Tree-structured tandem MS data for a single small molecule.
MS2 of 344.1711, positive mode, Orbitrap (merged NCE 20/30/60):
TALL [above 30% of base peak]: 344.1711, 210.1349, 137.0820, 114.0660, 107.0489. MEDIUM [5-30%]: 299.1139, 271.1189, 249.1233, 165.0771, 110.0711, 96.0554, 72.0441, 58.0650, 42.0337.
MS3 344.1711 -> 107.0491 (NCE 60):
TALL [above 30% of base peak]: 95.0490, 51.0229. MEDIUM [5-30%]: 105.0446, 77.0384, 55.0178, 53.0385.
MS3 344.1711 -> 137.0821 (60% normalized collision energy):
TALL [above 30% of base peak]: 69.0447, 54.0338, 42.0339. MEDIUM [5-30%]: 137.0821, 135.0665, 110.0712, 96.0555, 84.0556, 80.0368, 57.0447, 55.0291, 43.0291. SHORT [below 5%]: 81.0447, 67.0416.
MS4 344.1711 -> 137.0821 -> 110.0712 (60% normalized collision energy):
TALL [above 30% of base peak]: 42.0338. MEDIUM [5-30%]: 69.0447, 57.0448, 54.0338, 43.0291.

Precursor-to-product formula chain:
C17H22N5O3+ -(C10H15N5O2)-> C7H7O+
C17H22N5O3+ -(C11H13NO3)-> C6H9N4+ -(CHN)-> C5H8N3+
{"adduct": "[M+H]+", "formula": "C17H21N5O3", "smiles": "Cc1nnc2n1CC(C(=O)N(C)C)N(C(=O)Cc1cccc(O)c1)C2"}
